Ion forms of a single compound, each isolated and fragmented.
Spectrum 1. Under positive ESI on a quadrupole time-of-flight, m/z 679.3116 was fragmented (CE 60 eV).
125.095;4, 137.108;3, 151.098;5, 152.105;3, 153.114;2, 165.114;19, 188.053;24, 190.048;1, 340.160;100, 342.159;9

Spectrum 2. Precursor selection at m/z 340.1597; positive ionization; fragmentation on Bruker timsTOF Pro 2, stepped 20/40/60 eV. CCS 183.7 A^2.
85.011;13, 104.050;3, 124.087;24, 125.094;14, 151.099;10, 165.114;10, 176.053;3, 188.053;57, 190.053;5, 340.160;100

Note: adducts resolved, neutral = 339.1522 from 679.3116 as [2M+H]+; 339.1524 from 340.1597 as [M+H]+.
What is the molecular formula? C18H21N5S. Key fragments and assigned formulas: from the [2M+H]+ precursor, 340.160 C18H22N5S+; 188.053 C11H10NS+; 165.114 C8H13N4+; 151.098 C7H11N4+; 125.095 C6H11N3+. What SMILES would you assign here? c1cccc(-c2nc(C)c(CN3CCn4c(CC)nnc4C3)s2)c1.
